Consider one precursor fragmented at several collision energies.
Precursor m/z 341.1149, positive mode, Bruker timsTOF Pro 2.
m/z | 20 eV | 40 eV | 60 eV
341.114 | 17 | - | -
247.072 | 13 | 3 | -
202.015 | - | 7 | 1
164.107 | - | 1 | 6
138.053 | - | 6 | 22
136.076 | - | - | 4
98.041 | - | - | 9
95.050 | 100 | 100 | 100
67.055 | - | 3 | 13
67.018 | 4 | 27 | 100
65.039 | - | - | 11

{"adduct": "[M+H]+", "formula": "C13H19F3N2O3S", "smiles": "CN(C)S(=O)(=O)C1CN(C(=O)C=C2CCC2)CC1C(F)(F)F"}
